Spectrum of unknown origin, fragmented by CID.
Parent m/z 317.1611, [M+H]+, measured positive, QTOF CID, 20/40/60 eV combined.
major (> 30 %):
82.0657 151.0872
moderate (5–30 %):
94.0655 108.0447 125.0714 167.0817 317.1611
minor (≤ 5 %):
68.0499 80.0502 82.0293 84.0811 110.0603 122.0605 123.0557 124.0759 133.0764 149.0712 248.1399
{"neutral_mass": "316.1535", "precursor_ion": "C16H21N4O3+", "formula": "C16H20N4O3", "rdbe": "9", "smiles": "CC(=O)NCc1cc(OC2CCN(Cc3ccon3)C2)ccn1"}
